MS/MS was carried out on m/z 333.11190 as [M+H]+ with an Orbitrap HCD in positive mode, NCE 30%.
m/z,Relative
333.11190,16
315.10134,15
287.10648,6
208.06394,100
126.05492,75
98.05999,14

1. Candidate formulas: C19H18F2OS (-0.1 ppm), C16H17ClN4O2 (+1.9 ppm), C15H22Cl2N2O2 (-3.6 ppm), C10H18F2N2O8 (+4.5 ppm); 42 CHNOPSFCl formulas within 5 ppm
2. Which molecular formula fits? C16H17ClN4O2
3. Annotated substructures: amide, lactam, benzene ring, pyrazole, aryl chloride
4. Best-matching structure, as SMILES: Cc1cn(-c2ccc(Cl)cc2)nc1NC(=O)C1CCNC(=O)C1
